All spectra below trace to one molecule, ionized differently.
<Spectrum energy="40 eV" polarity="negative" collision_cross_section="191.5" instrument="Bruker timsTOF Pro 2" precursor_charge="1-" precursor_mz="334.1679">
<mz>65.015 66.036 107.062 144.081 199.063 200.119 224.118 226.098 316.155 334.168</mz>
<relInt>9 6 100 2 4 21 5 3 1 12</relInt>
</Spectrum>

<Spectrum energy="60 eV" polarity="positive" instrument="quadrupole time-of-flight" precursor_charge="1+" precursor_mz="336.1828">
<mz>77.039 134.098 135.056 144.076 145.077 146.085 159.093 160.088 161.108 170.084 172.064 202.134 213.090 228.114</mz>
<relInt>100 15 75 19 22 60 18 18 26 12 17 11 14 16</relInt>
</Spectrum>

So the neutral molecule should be 335.1752 from 334.1679 as [M-H]-, 335.1755 from 336.1828 as [M+H]+.
Formula	C19H21N5O
Fragments	from the [M+H]+ precursor, 228.114 C13H14N3O+, 213.090 C12H11N3O+, 172.064 C8H6N5+, 135.056 C7H7N2O+, 77.039 C6H5+
Smiles	N(C(=O)c1cc(C2CC2)[nH]n1)c1cc(C)nn1-c1cc(C)cc(C)c1
Name	5-cyclopropyl-N-[1-(3,5-dimethylphenyl)-3-methyl-1H-pyrazol-5-yl]-1H-pyrazole-3-carboxamide
